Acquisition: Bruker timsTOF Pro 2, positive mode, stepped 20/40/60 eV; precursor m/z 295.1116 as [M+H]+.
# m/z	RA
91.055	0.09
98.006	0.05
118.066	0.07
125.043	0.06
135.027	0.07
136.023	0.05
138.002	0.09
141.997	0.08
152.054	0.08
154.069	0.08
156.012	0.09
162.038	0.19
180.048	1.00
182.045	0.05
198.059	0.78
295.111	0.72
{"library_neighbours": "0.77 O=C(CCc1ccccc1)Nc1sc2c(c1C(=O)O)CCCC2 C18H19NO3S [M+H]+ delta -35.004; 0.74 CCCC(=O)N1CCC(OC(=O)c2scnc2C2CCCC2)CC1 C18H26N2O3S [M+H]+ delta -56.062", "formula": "C14H18N2O3S", "fragments": "198.059 C9H12NO2S+; 180.048 C9H10NOS+; 162.038 C9H8NS+; 156.012 C6H6NO2S+; 138.002 C6H4NOS+", "smiles": "O=C1CC(COC(=O)c2scnc2C2CCCC2)CN1"}
